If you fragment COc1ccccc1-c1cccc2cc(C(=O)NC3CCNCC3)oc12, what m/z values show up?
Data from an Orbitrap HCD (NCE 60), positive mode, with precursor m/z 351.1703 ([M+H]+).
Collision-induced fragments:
dominant [30-100%]: 195.0804, 167.0855, 84.0807, 56.0494, 55.0542
intermediate [5-30%]: 221.0597, 205.0648, 194.0725, 177.0699, 165.0698, 152.0620, 82.0650, 67.0541, 42.0338
minor [0-5%]: 269.0809, 251.0701, 223.0754, 222.0675, 180.0569, 166.0778
